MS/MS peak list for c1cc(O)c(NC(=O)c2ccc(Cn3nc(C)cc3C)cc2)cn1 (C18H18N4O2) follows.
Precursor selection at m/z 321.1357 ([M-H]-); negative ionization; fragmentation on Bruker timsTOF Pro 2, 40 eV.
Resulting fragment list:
major (over 30%) at m/z 135.0203.
moderate (5 to 30%) at m/z 321.1355; 119.0252; 108.0330; 95.0613.
minor (up to 5%) at m/z 303.1255; 226.0751; 199.0624; 195.0564.
Ion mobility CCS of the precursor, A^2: 185.7
